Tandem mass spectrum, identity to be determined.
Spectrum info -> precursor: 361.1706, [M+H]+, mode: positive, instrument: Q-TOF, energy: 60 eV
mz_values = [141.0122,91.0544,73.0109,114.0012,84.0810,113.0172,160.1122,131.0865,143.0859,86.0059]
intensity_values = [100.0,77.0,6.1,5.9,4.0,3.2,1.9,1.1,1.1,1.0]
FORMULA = C18H24N4O2S
SMILES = Cc1cnc(NC(=O)N(C)CC2(O)CCN(Cc3ccccc3)C2)s1
